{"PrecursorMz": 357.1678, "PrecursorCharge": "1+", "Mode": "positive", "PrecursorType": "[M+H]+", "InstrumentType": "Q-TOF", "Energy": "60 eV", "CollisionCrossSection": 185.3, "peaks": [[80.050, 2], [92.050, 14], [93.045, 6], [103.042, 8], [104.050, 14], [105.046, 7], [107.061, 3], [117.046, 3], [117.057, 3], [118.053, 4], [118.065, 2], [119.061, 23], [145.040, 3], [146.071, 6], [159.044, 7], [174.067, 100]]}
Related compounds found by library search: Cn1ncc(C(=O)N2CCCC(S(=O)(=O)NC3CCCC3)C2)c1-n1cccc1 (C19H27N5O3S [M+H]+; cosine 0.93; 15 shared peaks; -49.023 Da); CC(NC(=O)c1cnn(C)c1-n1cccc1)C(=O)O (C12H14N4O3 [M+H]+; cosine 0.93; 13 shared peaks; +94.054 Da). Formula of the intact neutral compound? C17H20N6O3. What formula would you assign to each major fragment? 174.067 C9H8N3O+, 146.071 C8H8N3+, 145.040 C8H5N2O+, 119.061 C7H7N2+, 118.053 C7H6N2+, 117.046 C7H5N2+, 105.046 C6H5N2+, 93.045 C5H5N2+. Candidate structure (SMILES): Cn1cc(OC2CN(C(=O)c3cnn(C)c3-n3cccc3)CC2O)cn1.
